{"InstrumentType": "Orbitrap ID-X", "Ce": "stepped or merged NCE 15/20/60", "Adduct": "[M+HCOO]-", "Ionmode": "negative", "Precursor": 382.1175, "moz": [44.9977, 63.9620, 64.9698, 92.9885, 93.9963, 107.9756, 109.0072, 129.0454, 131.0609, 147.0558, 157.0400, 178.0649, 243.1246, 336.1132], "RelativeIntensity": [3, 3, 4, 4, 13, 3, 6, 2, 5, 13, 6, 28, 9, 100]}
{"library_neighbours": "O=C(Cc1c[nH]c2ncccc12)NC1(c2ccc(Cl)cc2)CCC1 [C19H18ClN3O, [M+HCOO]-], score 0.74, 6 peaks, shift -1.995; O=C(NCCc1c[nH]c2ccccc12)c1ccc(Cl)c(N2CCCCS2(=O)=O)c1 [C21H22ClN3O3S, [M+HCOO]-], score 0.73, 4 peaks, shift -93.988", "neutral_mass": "337.1209", "candidate_formulas": "C15H20N3O4P (+0.5 ppm), C10H21F2NO9 (+2.5 ppm), C14H19N5O3S (-4.6 ppm); 29 CHNOPSFCl formulas within 5 ppm", "formula": "C14H19N5O3S", "fragments": "336.1132 C14H18N5O3S-; 243.1246 C13H15N4O-; 178.0649 C5H12N3O2S-; 109.0072 CH5N2O2S-; 93.9963 CH4NO2S-", "smiles": "CNS(=O)(=O)N1CCN(C(=O)Cc2c[nH]c3ncccc23)CC1"}
